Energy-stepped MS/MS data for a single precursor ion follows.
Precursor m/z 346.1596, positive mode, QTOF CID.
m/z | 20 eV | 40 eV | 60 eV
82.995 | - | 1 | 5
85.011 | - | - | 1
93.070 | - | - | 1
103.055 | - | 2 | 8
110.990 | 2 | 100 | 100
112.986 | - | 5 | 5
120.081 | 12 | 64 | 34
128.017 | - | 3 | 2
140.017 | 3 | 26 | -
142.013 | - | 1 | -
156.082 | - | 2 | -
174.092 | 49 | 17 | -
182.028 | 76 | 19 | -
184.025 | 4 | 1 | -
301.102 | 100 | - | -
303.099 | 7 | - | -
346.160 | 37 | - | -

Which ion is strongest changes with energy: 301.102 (C16H17N2O2S+) at the low end, 110.990 (C5H3OS+) at the high end.
{"adduct": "[M+H]+", "formula": "C18H23N3O2S", "smiles": "CN(C)C(CNC(=O)CCNC(=O)c1ccsc1)c1ccccc1"}
